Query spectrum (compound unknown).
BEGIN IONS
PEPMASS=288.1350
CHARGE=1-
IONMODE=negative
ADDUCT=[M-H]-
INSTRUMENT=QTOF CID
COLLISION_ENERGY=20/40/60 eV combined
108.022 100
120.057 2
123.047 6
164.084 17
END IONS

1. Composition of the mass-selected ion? C15H18N3O3-
2. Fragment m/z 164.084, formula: C8H10N3O-
3. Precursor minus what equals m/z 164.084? C7H8O2
4. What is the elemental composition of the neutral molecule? C15H19N3O3
5. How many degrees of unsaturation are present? 8
6. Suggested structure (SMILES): COc1ccc(OC(C)CNC(=O)c2cc(C)n[nH]2)cc1
7. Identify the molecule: N-[2-(4-methoxyphenoxy)propyl]-3-methyl-1H-pyrazole-5-carboxamide
